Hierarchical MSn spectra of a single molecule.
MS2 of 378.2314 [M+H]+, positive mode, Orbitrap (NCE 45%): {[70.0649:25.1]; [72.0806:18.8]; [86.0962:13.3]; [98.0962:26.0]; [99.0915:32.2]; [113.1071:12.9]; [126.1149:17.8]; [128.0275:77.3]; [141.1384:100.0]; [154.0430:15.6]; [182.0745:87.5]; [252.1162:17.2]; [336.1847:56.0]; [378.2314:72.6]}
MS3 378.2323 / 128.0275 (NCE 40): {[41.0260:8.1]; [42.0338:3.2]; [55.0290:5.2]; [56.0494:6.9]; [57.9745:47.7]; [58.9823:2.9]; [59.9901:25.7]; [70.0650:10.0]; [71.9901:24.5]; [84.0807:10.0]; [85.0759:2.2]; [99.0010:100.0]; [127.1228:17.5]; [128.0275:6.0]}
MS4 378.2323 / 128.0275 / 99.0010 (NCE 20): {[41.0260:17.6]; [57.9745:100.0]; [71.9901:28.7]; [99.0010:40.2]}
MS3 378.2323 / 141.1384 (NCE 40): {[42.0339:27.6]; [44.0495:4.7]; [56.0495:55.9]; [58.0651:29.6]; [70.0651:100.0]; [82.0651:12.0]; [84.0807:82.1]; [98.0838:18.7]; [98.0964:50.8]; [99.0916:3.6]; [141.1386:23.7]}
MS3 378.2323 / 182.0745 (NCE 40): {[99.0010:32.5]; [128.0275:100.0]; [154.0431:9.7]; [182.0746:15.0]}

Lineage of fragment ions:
C19H32N5OS+, minus C15H26N2O gives C4H6N3S+, minus CH3N gives C3H3N2S+
C19H32N5OS+, minus C11H15N3OS gives C8H17N2+
C19H32N5OS+, minus C11H20N2O gives C8H12N3S+
Formula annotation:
C19H31N5OS
Top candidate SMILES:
n1nc(N2CCC(OCC#CCN3CCN(C(C)C)CC3)CC2)sc1C
